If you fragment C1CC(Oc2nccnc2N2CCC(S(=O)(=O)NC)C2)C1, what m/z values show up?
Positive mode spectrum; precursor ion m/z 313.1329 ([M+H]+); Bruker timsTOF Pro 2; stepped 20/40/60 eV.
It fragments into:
135.056	6	C7H7N2O+
147.057	9	C8H7N2O+
149.059	5
164.083	97	C8H10N3O+
218.130	52	C12H16N3O+
259.086	52	C9H15N4O3S+
282.092	7	C12H16N3O3S+
313.133	100	C13H21N4O3S+
